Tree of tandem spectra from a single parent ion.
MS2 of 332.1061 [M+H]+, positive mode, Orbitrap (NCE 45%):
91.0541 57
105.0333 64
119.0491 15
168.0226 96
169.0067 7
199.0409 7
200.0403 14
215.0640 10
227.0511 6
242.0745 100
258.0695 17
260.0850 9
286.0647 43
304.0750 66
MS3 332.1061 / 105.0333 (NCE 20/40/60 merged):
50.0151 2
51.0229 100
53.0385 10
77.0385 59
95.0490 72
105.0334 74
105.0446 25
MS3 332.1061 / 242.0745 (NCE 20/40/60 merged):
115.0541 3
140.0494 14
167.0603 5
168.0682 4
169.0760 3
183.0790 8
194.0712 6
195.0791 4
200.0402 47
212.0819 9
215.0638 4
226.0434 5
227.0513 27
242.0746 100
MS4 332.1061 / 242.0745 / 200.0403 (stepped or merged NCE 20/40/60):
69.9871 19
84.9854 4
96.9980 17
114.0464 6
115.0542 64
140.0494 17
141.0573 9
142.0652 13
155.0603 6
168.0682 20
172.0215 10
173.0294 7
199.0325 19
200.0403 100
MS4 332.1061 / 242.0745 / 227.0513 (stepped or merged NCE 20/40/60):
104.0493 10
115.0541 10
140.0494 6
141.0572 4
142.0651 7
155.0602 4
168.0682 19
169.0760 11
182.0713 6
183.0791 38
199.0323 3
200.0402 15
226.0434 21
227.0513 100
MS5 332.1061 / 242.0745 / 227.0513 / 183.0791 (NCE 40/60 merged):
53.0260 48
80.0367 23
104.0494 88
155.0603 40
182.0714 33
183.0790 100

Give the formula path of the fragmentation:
C16H18N3O3S+, minus C9H13N3O2S gives C7H5O+
C16H18N3O3S+, minus C3H6O3 gives C13H12N3S+, minus C2H4N gives C11H8N2S+
C16H18N3O3S+, minus C3H6O3 gives C13H12N3S+, minus CH3 gives C12H9N3S+, minus CS gives C11H9N3+
formula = C16H17N3O3S
smiles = CCOC(=O)c1cnc(SC)nc1NCC(=O)c1ccccc1
